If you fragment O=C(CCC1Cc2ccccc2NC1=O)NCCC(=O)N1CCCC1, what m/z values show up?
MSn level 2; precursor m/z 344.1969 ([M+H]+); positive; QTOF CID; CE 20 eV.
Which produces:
#m/z | I | ion
72.0809 | 2 | C4H10N+
126.0922 | 17 | C7H12NO+
143.1183 | 100 | C7H15N2O+
174.0918 | 10 | C11H12NO+
201.1028 | 5 | C12H13N2O+
202.0869 | 78 | C12H12NO2+
273.1241 | 84 | C15H17N2O3+
326.1866 | 8 | C19H24N3O2+
344.1973 | 68 | C19H26N3O3+
